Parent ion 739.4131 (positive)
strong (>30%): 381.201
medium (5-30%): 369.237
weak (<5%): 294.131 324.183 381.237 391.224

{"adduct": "[2M+Na]+", "formula": "C18H26N6O2", "instrument": "Bruker timsTOF Pro 2", "collision_energy": "40 eV", "ccs": "267.5"}
